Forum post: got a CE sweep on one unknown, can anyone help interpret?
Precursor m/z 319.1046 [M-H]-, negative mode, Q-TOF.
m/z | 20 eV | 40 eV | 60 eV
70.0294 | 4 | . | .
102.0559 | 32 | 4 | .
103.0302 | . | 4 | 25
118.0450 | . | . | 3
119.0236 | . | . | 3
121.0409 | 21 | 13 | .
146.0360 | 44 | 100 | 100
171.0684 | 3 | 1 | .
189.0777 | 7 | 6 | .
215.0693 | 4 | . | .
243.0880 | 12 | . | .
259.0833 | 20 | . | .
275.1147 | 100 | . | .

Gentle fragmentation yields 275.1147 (C13H15N4O3-) as the main ion, while stronger fragmentation makes 146.0360 (C7H4N3O-) the main ion.
Which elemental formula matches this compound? C14H16N4O5. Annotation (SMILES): COC(C)(C(=O)O)C(=O)NCCc1noc(-c2ccccn2)n1. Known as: 2-methoxy-2-methyl-2-({2-[5-(pyridin-2-yl)-1,2,4-oxadiazol-3-yl]ethyl}carbamoyl)acetic acid.
